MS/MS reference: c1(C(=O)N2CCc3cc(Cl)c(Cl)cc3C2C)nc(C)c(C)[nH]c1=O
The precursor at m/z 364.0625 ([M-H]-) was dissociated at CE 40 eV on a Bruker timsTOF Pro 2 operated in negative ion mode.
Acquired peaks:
- 122.048 6
- 123.055 100
- 165.067 42
- 166.062 63
- 277.086 7
- 310.073 7
- 346.051 85
- 364.060 41
Ion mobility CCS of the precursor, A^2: 189.8
